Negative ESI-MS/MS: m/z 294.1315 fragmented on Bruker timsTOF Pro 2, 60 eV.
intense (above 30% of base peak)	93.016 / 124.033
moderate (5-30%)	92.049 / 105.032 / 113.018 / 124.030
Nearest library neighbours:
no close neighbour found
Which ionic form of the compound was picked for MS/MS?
[M-H]-
Mass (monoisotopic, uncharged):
295.1384
Formula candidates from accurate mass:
C11H25N3O2S2 (-0.1 ppm), C16H19F2NO2 (+1.3 ppm), C6H17F4N7O2 (+2.7 ppm), C10H21N3O7 (+2.8 ppm), C13H26ClNO2S (+5.1 ppm); 21 CHNOPSFCl formulas within 10 ppm
Elemental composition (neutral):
C16H19F2NO2
Main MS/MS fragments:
113.018 C6H3F2-; 105.032 C7H5O-; 92.049 C6H6N-
Rings/DBs:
7
Connectivity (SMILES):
O=C(O)C1CC2CCCCC2N1Cc1ccc(F)cc1F
Identify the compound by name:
1-[(2,4-difluorophenyl)methyl]-octahydro-1H-indole-2-carboxylic acid
